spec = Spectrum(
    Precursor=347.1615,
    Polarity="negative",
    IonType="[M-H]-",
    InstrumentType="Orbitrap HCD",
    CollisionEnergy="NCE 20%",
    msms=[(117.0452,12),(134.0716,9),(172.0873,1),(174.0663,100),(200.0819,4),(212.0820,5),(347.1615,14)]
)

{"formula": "C19H20N6O", "smiles": "CN(C(=O)c1n[nH]c2ccccc12)C1CN(c2cc3c(nn2)CCC3)C1"}
